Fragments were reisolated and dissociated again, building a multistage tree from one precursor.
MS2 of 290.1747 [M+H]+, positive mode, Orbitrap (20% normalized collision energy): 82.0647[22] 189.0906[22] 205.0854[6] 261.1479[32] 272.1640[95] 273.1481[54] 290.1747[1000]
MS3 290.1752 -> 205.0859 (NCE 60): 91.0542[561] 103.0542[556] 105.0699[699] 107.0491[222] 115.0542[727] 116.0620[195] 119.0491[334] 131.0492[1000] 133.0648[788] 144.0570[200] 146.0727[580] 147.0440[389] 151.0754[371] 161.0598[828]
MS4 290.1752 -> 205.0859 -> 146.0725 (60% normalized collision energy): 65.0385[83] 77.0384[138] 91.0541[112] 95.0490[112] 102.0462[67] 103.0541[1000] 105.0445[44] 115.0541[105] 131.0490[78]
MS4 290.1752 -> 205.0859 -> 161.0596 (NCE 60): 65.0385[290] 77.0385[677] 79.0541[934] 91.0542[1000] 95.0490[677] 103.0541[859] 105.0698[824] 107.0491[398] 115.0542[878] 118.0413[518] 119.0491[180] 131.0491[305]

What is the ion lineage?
C17H24NO3+ -(C5H11N)-> C12H13O3+ -(C2H3O2)-> C10H10O+
C17H24NO3+ -(C5H11N)-> C12H13O3+ -(C2H4O)-> C10H9O2+
formula	C17H23NO3
smiles	COc1cc2c(cc1OC)C(=O)C(CC1CCNCC1)C2
